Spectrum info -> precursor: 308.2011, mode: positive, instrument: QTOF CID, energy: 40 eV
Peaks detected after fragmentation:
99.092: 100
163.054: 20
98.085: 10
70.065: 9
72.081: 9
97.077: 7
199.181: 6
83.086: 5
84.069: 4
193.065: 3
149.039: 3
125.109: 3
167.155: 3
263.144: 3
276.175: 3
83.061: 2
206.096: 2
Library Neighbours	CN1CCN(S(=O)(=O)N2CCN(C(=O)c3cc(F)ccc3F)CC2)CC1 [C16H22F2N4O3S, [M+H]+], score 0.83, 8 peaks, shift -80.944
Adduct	[M+H]+
Formula	C13H29N3O3S
Rdbe	1
Smiles	CN(C)S(=O)(=O)N1CCN(CC(COC)C(C)C)CC1
